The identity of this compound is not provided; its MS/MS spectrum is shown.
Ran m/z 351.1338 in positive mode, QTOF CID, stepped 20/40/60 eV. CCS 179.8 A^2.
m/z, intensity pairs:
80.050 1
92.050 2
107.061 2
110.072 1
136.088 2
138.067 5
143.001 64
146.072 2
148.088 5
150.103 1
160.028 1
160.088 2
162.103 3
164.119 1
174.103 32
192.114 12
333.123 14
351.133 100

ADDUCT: [M+H]+
FORMULA: C15H19ClN6O2
SMILES: Cn1cc(Cl)c(C(=O)NCC2CCC(c3nc(C4CC4)n[nH]3)O2)n1
